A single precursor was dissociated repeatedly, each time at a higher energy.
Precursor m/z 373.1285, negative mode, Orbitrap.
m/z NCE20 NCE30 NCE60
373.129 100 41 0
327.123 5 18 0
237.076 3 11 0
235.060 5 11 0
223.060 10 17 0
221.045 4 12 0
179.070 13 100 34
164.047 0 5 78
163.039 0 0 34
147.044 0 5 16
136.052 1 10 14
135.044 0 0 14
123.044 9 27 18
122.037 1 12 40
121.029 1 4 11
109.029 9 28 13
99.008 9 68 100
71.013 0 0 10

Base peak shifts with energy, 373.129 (C20H21O7-) first, then 99.008 (C4H3O3-) at the top of the ramp.
adduct: [M-H]-
fragments: 327.123 C19H19O5-, 237.076 C12H13O5-, 235.060 C12H11O5-, 223.060 C11H11O5-, 221.045 C11H9O5-, 179.070 C10H11O3-, 164.047 C9H8O3-, 163.039 C9H7O3-
formula: C20H22O7
smiles: COc1cc(CC2COC(=O)C2(O)Cc2ccc(O)c(OC)c2)ccc1O
reported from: Wikstroemia indica, Trachelospermum axillare, Bupleurum salicifolium, among others
